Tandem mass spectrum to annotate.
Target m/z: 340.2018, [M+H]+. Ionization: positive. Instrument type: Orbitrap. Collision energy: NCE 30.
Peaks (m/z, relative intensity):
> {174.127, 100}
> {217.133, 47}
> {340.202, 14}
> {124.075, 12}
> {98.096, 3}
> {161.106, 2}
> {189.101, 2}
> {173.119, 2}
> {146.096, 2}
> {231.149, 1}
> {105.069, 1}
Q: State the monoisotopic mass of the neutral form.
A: 339.1947
Q: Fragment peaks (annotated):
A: 217.133 C13H17N2O+, 174.127 C12H16N+, 124.075 C7H10NO+
Q: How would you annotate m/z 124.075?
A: C7H10NO+
Q: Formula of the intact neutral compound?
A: C20H25N3O2
Q: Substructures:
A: methoxy, aniline nitrogen, urea, benzene ring
Q: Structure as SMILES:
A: COc1ccccc1NC(=O)NCCc1ccc2c(c1)CCCN2C
